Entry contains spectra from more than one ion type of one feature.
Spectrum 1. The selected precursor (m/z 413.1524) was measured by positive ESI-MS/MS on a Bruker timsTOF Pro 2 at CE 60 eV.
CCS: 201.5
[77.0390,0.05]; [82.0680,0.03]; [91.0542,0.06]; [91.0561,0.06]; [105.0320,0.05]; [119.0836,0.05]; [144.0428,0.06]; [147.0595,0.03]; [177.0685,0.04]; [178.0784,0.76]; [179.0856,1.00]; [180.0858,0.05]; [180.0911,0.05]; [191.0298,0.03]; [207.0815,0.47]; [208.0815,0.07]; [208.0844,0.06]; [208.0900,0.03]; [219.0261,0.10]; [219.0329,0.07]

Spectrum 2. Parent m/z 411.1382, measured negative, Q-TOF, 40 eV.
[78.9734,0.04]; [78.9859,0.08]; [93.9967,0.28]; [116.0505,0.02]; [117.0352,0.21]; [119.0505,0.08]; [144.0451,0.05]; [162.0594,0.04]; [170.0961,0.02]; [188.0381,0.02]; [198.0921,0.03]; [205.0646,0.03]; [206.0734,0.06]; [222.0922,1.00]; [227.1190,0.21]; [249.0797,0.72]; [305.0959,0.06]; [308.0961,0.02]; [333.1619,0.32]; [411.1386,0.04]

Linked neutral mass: 412.1451 from 413.1524 as [M+H]+; 412.1455 from 411.1382 as [M-H]-
MolecularFormula: C22H24N2O4S
Fragment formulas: from the [M+H]+ precursor, 207.0815 C15H11O+; 179.0856 C14H11+; 178.0784 C14H10+; 144.0428 C9H6NO+; 91.0542 C7H7+
Output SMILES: O=S(C)(=O)N1CCC(C(=O)NC(c2ccccc2)c2cc3ccccc3o2)CC1
